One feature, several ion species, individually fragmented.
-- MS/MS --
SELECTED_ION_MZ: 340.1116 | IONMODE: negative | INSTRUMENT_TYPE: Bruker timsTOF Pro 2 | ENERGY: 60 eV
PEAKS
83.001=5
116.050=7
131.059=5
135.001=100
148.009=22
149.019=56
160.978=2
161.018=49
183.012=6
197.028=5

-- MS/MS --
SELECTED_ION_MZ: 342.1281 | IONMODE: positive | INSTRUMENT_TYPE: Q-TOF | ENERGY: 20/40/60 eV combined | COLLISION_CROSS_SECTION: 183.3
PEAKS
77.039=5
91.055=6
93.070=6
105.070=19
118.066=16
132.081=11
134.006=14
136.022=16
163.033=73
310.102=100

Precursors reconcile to 341.1189 from 340.1116 as [M-H]-; 341.1208 from 342.1281 as [M+H]+.
1. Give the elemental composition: C18H19N3O2S
2. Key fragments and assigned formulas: from the [M-H]- precursor, 161.018 C8H5N2S-; 149.019 C7H5N2S-; 148.009 C7H4N2S-; 116.050 C8H6N-
3. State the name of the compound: N-{[2-(methoxymethyl)phenyl]methyl}-2-[3-(thiophen-3-yl)-1H-pyrazol-1-yl]acetamide
4. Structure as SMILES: n1c(-c2ccsc2)ccn1CC(=O)NCc1ccccc1COC
